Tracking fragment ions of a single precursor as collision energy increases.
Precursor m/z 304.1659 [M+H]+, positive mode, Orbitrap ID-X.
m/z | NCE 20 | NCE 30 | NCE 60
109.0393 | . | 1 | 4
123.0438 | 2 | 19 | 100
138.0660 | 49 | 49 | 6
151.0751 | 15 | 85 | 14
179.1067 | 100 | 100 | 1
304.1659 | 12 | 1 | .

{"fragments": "179.1067 C11H15O2+; 151.0751 C9H11O2+; 138.0660 C6H8N3O+", "formula": "C16H21N3O3", "smiles": "CCOc1ccc(CNc2nc(=O)cc(C)[nH]2)cc1OCC"}
